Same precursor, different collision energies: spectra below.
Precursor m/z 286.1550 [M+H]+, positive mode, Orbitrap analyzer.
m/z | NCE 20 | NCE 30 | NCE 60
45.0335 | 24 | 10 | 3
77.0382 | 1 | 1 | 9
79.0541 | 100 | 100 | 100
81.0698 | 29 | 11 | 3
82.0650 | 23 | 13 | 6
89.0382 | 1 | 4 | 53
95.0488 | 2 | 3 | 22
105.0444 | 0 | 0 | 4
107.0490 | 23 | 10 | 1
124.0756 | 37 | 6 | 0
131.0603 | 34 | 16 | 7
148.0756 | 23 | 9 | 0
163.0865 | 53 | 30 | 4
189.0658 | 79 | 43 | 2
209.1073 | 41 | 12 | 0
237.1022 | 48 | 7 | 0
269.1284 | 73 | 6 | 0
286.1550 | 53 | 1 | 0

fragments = 269.1284 C16H17N2O2+; 237.1022 C15H13N2O+; 209.1073 C14H13N2+; 189.0658 C10H9N2O2+; 163.0865 C9H11N2O+; 131.0603 C8H7N2+; 107.0490 C7H7O+; 89.0382 C7H5+
formula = C16H19N3O2
smiles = n1oc(C2CC(N)C3CC23)nc1-c1ccc(COC)cc1
